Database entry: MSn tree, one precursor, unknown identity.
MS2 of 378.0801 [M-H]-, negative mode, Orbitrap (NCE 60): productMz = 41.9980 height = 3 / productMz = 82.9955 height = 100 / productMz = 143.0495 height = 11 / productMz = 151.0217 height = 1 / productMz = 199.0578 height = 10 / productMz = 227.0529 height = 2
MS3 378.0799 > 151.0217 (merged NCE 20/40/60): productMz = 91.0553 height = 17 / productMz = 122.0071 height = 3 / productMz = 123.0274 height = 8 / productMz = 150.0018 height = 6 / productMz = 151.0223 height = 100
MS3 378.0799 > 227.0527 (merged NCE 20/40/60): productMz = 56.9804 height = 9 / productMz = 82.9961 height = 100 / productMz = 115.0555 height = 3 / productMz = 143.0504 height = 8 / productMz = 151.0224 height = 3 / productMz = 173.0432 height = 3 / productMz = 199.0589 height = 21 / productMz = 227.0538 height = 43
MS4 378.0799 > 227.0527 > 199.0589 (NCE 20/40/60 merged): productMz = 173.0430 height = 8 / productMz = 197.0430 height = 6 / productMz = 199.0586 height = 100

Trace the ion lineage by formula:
C21H16NO4S- -(C13H9NO3)-> C8H7OS-
C21H16NO4S- -(C7H5NO3)-> C14H11OS- -(CO)-> C13H11S-
1. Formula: C21H17NO4S
2. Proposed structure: C(O)(=C1C(=O)C(=O)N(Cc2ccco2)C1c1cccs1)c1ccc(C)cc1
